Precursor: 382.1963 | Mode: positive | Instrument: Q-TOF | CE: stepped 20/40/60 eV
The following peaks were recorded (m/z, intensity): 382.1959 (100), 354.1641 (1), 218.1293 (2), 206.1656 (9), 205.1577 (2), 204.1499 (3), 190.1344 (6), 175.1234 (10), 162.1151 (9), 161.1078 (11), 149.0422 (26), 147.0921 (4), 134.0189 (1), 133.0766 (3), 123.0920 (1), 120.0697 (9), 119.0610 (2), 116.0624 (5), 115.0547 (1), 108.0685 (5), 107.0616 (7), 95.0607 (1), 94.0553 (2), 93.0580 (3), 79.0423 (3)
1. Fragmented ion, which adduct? [M+H]+
2. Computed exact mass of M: 381.1875
3. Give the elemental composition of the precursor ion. C22H28N3OS+
4. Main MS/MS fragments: 206.1656 C12H20N3+; 190.1344 C11H16N3+; 175.1234 C11H15N2+; 162.1151 C10H14N2+; 161.1078 C10H13N2+; 149.0422 C9H9S+; 120.0697 C7H8N2+; 107.0616 C6H7N2+
5. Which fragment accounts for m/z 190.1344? C11H16N3+
6. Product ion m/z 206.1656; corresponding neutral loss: C10H8OS
7. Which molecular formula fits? C22H27N3OS
8. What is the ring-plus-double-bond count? 11
9. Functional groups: amide, thioether, benzene ring, pyridine, piperidine
10. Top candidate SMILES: CN(CC1CCN(c2ccncc2)CC1)C(=O)C1CCSc2ccccc21
